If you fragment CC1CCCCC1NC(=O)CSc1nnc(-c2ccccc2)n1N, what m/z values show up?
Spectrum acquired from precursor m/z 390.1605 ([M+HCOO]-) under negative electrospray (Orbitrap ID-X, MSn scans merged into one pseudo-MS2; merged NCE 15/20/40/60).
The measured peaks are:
44.998 Th / 29, 57.975 Th / 8 <CNS->, 72.975 Th / 2 <C2HOS->, 158.060 Th / 27, 159.067 Th / 12 <C8H7N4->, 175.020 Th / 18, 176.028 Th / 3, 184.079 Th / 4 <C9H14NOS->, 190.031 Th / 12, 191.039 Th / 12 <C8H7N4S->, 255.161 Th / 28, 344.154 Th / 100 <C17H22N5OS->
